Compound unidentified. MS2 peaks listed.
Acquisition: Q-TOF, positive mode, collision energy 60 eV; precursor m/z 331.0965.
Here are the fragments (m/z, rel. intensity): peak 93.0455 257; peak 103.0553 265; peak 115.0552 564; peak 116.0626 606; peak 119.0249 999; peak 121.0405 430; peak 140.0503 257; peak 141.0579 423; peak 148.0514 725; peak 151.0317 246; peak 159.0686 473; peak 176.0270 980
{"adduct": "[M+H]+", "precursor_ion": "C16H16ClN4O2+", "formula": "C16H15ClN4O2", "rdbe": "11", "smiles": "NC(=O)c1ccc(NC(=O)N2CCc3cc(Cl)ccc3C2)cn1", "name": "N-(6-carbamoylpyridin-3-yl)-6-chloro-1,2,3,4-tetrahydroisoquinoline-2-carboxamide"}
